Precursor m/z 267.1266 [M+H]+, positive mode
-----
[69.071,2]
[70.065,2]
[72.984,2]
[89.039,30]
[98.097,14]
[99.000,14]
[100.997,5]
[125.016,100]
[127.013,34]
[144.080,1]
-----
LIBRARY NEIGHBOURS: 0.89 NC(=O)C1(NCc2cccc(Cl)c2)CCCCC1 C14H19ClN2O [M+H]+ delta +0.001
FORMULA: C14H19ClN2O
FRAGMENTS: 125.016 C7H6Cl+; 98.097 C6H12N+; 89.039 C7H5+
DIAGNOSTIC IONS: 125.016 = chlorobenzyl
SMILES: NCC1CCCN(C(=O)Cc2cccc(Cl)c2)C1
INSTRUMENT: Bruker timsTOF Pro 2
COLLISION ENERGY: 60 eV
CCS: 159.8
